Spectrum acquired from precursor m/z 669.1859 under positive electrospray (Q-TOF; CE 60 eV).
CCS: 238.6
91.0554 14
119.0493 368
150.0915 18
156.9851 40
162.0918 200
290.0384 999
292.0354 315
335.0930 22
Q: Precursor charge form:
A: [2M+H]+
Q: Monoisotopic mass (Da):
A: 334.0884
Q: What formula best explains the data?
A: C17H16ClFN2O2
Q: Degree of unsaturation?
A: 10
Q: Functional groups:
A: amide; benzene ring; aryl fluoride; aryl chloride
Q: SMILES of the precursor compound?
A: CCNC(=O)c1cccc(CNC(=O)c2cc(Cl)ccc2F)c1
